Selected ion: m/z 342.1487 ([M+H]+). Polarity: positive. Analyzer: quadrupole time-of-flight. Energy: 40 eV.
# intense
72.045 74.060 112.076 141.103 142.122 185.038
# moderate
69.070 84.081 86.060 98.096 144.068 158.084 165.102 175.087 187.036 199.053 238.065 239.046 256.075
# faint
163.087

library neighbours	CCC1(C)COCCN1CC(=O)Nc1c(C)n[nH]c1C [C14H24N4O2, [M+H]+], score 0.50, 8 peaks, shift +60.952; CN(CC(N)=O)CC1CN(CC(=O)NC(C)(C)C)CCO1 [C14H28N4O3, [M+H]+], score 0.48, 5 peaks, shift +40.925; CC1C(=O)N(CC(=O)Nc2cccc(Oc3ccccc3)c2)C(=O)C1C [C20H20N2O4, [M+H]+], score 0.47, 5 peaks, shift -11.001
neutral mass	341.1409
formula	C15H23N3O4S
smiles	CCC1(C)COCCN1CC(=O)Nc1ccc(S(N)(=O)=O)cc1
name	2-(3-ethyl-3-methylmorpholin-4-yl)-N-(4-sulfamoylphenyl)acetamide
